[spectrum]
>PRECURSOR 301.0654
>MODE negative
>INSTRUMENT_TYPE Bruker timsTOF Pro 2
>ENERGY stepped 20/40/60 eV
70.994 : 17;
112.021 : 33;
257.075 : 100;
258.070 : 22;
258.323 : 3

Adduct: [M-H]-. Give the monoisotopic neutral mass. 302.0725. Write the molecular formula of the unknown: C15H14N2O3S. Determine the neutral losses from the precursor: CO2 (carbon dioxide) to 257.075. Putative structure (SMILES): Cc1nc(CC(=O)N2CC(C(=O)O)c3ccccc32)cs1.
